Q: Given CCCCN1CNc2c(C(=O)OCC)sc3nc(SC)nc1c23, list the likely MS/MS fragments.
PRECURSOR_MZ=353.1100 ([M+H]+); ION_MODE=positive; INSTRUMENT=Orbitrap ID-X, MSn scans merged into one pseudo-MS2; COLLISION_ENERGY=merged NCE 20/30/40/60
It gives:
high	307.068 [C13H15N4OS2+], 353.110 [C15H21N4O2S2+]
mid	325.079 [C13H17N4O2S2+], 265.021 [C10H9N4OS2+], 251.006 [C9H7N4OS2+], 264.013, 150.012, 223.011 [C8H7N4S2+], 178.007
low	203.002, 123.001, 279.073 [C12H15N4S2+], 237.026 [C9H9N4S2+], 175.007, 249.026 [C10H9N4S2+], 253.021 [C9H9N4OS2+]
